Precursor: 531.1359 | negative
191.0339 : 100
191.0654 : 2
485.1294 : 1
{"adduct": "[M+HCOO]-", "candidate_formulas": "C21H26O13 (+0.7 ppm), C24H24F5O3P (-1.3 ppm), C17H21F6N6O2P (+1.9 ppm), C33H23ClO2 (-2.0 ppm), C16H31F4N2O4PS2 (-4.5 ppm); 209 CHNOPSFCl formulas within 5 ppm", "formula": "C21H26O13", "precursor_ion": "C22H27O15-", "np_class": "Shikimates and Phenylpropanoids > Coumarins", "groups": "alcohol, methoxy, glycoside, benzene ring", "smiles": "COc1cc2ccc(=O)oc2cc1OC1OC(COC2OCC(O)C(O)C2O)C(O)C(O)C1O", "name": "Fabiatrin", "main_genus": "Atractylodes", "instrument": "Orbitrap ID-X", "collision_energy": "15% (normalized)"}
